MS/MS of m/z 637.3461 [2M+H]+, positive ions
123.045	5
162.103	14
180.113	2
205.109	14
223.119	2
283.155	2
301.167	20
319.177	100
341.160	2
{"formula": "C16H22N4O3", "precursor_ion": "C32H45N8O6+", "rdbe": "8", "smiles": "Cc1cc(C(=O)NCC2CC(c3nncn3C)CC2O)oc1C", "instrument": "Bruker timsTOF Pro 2", "collision_energy": "20/40/60 eV combined", "ccs": "246.6"}
